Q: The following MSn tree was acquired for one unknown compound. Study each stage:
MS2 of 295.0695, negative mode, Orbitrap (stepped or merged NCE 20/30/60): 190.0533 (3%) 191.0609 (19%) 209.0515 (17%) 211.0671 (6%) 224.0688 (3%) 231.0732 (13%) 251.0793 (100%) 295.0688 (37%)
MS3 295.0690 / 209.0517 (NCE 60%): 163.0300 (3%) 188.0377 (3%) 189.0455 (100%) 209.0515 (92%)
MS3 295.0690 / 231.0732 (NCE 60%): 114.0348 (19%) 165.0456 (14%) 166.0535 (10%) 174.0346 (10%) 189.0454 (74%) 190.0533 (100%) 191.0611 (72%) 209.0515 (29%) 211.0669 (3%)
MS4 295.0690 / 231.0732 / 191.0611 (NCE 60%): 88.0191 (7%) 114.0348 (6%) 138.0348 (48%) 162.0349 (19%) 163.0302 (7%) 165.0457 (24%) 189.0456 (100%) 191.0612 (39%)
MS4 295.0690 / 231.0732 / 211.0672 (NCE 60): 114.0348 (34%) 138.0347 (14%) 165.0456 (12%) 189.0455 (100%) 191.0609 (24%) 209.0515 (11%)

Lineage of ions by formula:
C14H10F3N2O2-, minus CH4F2O2 gives C13H6FN2-
C14H10F3N2O2-, minus CHFO2 gives C13H9F2N2-, minus F2H2 gives C13H7N2-
C14H10F3N2O2-, minus CHFO2 gives C13H9F2N2-, minus FH gives C13H8FN2-
adduct	[M-H]-
formula	C14H11F3N2O2
smiles	Cc1c(Nc2ncccc2C(=O)O)cccc1C(F)(F)F
name	Flunixin
